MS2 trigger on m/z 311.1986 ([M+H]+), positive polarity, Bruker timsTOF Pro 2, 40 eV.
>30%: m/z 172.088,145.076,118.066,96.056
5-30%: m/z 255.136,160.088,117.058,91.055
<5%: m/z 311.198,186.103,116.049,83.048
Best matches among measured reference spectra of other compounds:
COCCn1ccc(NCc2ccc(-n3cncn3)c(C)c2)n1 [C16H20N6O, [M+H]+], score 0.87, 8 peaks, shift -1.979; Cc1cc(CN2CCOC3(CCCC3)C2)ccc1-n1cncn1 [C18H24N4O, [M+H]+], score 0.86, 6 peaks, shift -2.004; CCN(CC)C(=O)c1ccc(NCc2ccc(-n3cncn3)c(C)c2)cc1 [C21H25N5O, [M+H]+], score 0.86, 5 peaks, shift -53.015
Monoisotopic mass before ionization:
310.1906
Anyone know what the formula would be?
C17H22N6
Compute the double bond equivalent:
10
What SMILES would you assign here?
Cc1cc(CNc2ccnn2CC(C)C)ccc1-n1cncn1
